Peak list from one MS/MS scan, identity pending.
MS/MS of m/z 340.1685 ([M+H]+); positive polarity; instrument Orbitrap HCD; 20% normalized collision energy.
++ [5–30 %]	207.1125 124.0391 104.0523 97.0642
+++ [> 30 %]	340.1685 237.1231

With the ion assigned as [M+H]+, the free molecule has mass 340.1685 - 1.0073 = 339.1612.
How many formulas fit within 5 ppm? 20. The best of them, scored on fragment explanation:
C14H27F2N3S2 -0.7 ppm, 60%
C16H25N3O3S -1.3 ppm, 71%
C9H22FN9O2S +3.3 ppm, 71%
Tie-break: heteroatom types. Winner C16H25N3O3S (-1.3 ppm, RDBE 6); runner-up C9H22FN9O2S needs more element kinds.
Interpretation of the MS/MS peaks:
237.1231 C12H17N2O3+, loss of C4H9NS
207.1125 C11H15N2O2+, loss of C5H11NOS
124.0391 C6H6NO2+, loss of C10H20N2OS
104.0523 C4H10NS+, loss of C12H16N2O3
97.0642 C6H9O+, loss of C10H17N3O2S
Correct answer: Cc1noc(C)c1C(=O)NCC1(N2CCSCC2)CCOCC1 with formula C16H25N3O3S
